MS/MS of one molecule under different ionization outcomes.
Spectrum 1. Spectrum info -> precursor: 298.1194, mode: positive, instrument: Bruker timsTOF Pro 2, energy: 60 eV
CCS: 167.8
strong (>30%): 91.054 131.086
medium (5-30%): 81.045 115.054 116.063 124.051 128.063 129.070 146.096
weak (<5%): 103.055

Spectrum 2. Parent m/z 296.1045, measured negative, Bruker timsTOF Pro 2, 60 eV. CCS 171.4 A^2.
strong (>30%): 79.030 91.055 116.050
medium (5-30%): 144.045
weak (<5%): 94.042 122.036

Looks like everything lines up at 297.1121 from 298.1194 as [M+H]+; 297.1118 from 296.1045 as [M-H]- neutral.
1. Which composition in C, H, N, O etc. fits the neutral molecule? C16H15N3O3
2. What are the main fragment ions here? from the [M+H]+ precursor, 131.086 C10H11+; 124.051 C5H6N3O+; 116.063 C9H8+; 91.054 C7H7+; 81.045 C4H5N2+
3. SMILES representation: O=C(O)c1nccnc1C(=O)NC1CCCc2ccccc21
